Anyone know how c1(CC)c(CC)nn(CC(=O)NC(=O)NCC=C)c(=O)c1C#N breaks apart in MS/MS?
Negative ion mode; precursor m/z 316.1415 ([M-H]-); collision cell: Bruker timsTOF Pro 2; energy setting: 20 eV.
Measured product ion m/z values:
Product m/z,intensity,Ion
316.140,73,C15H18N5O3-
233.105,1000,C11H13N4O2-
216.077,143,C11H10N3O2-
190.098,166,C10H12N3O-
172.088,82,C10H10N3-
171.080,80,
162.080,49,
161.036,199,
145.077,117,C9H9N2-
Ion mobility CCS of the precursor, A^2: 182.0
